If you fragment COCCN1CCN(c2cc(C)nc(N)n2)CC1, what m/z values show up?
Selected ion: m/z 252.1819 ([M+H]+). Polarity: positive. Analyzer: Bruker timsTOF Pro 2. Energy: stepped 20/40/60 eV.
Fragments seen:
(67.029 3); (70.065 3); (83.060 4); (108.056 7); (109.063 5); (109.076 4); (110.072 4); (124.087 5); (137.083 8); (151.098 38); (177.114 11); (252.183 100)
